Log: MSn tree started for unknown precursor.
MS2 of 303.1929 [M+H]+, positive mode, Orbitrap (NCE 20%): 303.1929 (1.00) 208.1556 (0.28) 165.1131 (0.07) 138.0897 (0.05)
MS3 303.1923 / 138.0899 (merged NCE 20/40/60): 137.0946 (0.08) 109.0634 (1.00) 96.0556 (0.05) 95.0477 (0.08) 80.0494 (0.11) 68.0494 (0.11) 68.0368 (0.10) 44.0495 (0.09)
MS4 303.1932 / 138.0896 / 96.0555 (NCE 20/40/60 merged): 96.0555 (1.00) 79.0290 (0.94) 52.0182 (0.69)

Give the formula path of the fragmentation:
C15H23N6O+, minus C9H13N2O gives C6H10N4+, minus C2H4N gives C4H6N3+
{"formula": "C15H22N6O", "name": "N,N-dimethyl-6-{4-[(5-methyl-1,2-oxazol-4-yl)methyl]piperazin-1-yl}pyridazin-3-amine", "smiles": "Cc1oncc1CN1CCN(c2ccc(N(C)C)nn2)CC1"}
